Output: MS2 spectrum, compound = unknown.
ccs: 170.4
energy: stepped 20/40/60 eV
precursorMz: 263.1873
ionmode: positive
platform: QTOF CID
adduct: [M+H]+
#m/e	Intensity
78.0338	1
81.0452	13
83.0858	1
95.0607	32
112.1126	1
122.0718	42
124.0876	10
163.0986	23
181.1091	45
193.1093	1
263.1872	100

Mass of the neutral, [M+H]+ basis: 263.1873 - 1.0073 = 262.1800 Da
Of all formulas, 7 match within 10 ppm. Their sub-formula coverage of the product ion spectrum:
C14H22N4O +2.5 ppm, 100%
C12H27N2O2P -3.8 ppm, 73%
C13H27ClN2O -4.5 ppm, 67%
Looks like C14H22N4O is the answer: fragments fit, +2.5 ppm, RDBE 6.
Top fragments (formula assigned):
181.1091 C8H13N4O+, loss of C6H10
163.0986 C8H11N4+, loss of C6H12O
124.0876 C6H10N3+, loss of C8H13NO
122.0718 C6H8N3+, loss of C8H15NO
95.0607 C5H7N2+, loss of C9H16N2O
Q: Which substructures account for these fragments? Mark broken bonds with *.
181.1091 *N(C)C(=O)c1cc(C)nc(NC)n1
124.0876 *c1cc(C)nc(NC)n1
122.0718 *c1cc(C)nc(NC)n1
95.0607 *c1cc(C)nc(*)n1
Match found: C14H22N4O / CNc1nc(C)cc(C(=O)N(C)C(C)C2(C)CC2)n1
